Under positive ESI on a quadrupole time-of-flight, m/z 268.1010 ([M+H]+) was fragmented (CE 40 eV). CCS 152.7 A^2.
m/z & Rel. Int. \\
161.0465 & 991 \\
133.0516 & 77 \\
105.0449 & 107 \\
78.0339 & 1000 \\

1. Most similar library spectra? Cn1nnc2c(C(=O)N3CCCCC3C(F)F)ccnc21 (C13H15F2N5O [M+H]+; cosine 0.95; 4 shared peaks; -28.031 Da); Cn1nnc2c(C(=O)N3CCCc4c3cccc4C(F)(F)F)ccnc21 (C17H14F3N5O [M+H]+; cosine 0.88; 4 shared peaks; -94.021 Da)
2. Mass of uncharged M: 267.0932
3. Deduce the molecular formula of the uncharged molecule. C11H11F2N5O
4. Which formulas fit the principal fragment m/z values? 161.0465 C7H5N4O+
5. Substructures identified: amide, pyridine, pyrrolidine
6. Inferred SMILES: Cn1nnc2c(C(=O)N3CCC(F)(F)C3)ccnc21
